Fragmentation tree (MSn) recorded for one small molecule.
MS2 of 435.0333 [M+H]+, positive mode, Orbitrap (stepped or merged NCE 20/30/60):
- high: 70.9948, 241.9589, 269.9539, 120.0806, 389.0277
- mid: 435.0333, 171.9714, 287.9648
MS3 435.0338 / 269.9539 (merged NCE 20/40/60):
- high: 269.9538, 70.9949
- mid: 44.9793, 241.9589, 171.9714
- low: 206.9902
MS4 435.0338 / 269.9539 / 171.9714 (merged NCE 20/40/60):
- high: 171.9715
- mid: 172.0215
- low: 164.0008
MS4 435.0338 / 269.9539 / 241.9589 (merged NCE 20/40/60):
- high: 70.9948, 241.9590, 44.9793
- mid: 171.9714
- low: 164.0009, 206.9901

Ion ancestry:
C20H17Cl2N2O3S+, minus C9H11NO2 gives C11H6Cl2NOS+, minus CO gives C10H6Cl2NS+
Give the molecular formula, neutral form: C20H16Cl2N2O3S
Top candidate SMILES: O=C(Cc1csc(-c2c(Cl)cccc2Cl)n1)NC(Cc1ccccc1)C(=O)O
